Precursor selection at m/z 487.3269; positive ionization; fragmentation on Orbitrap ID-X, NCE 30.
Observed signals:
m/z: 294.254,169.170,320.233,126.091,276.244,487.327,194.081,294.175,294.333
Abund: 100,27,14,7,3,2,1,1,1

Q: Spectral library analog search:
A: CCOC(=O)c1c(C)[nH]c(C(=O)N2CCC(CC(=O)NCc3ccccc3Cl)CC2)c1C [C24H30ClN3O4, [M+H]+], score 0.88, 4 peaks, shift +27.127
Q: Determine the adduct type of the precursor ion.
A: [M+H]+
Q: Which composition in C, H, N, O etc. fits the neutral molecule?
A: C27H42N4O4
Q: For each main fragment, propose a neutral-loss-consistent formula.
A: 320.233 C18H30N3O2+, 294.254 C17H32N3O+, 169.170 C10H21N2+, 126.091 C7H12NO+
Q: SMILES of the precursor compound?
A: CCOC(=O)c1c(C)[nH]c(C(=O)N2CCC(CC(=O)N3CCN(C4CCCCC4)CC3)CC2)c1C
